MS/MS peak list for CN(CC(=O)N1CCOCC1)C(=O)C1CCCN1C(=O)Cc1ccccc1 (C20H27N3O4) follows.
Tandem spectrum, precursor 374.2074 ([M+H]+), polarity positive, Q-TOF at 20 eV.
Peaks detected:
low abundance (up to 5%): [159.1136 [C7H15N2O2+]]
less abundant (5 to 30%): [70.0659 [C4H8N+]]
abundant (over 30%): [287.1394 [C16H19N2O3+] 216.1031 [C13H14NO2+] 188.1077 [C12H14NO+]]
CCS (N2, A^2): 187.1
